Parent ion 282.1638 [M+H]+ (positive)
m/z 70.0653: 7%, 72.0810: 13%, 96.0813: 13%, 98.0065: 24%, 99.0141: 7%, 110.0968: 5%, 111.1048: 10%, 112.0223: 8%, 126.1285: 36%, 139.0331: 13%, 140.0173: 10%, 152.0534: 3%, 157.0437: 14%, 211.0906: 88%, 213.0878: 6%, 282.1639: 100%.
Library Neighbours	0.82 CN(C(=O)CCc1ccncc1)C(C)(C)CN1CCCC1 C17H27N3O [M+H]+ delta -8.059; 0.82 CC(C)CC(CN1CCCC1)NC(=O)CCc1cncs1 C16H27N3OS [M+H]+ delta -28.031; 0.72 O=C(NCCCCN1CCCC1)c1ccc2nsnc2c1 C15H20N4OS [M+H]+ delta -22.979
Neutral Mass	281.1562
Formula	C14H23N3OS
Precursor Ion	C14H24N3OS+
Fragments	211.0906 C10H15N2OS+; 126.1285 C8H16N+; 98.0065 C4H4NS+
Rdbe	5
Groups	amide, tertiary amine, pyrrolidine, thiazole
Smiles	C(=O)(CCc1cncs1)NC(C)(C)CN1CCCC1
Instrument	Bruker timsTOF Pro 2
Collision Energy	20/40/60 eV combined
Ccs	161.4
